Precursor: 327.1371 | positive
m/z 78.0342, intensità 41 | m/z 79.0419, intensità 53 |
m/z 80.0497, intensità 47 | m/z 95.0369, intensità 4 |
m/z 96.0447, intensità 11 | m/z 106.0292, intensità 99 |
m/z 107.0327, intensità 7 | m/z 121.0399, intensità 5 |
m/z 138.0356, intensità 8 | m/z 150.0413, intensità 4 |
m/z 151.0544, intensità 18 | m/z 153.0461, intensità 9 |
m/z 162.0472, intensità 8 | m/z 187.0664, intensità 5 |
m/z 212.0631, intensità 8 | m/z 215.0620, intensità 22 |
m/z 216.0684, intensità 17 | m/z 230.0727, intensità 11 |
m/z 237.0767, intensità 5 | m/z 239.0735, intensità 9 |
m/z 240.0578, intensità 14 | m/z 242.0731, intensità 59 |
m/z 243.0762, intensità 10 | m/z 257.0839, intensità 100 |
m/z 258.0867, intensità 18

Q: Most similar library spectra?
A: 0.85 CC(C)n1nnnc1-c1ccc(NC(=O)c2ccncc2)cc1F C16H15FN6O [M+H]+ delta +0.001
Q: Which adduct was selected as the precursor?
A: [M+H]+
Q: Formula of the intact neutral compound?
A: C16H15FN6O
Q: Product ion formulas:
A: 106.0292 C6H4NO+; 80.0497 C5H6N+; 78.0342 C5H4N+
Q: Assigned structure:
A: C(C)(C)n1nnnc1-c1ccc(NC(=O)c2cccnc2)cc1F
Q: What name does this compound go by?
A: N-{3-fluoro-4-[1-(propan-2-yl)-1H-1,2,3,4-tetrazol-5-yl]phenyl}pyridine-3-carboxamide
Q: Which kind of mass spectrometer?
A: Bruker timsTOF Pro 2
Q: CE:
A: 40 eV
Q: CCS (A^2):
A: 181.1
